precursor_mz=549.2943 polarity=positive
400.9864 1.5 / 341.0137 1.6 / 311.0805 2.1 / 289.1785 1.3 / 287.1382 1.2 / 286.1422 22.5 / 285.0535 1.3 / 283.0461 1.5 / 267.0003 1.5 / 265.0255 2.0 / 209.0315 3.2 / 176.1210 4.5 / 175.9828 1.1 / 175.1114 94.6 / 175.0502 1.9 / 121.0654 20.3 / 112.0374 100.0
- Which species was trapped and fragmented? [2M+Na]+
- Composition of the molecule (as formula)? C15H21NO3
- Elemental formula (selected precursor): C30H42N2NaO6+
- Top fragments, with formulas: 286.1422 C15H21NNaO3+, 176.1210 C12H16O+, 175.1114 C12H15O+, 121.0654 C8H9O+, 112.0374 C3H7NNaO2+
- Structure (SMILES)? N(C(=O)COC)C1(c2ccc(OC)cc2)CCCC1
- MS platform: Bruker timsTOF Pro 2
- Energy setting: 60 eV
- CCS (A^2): 229.3
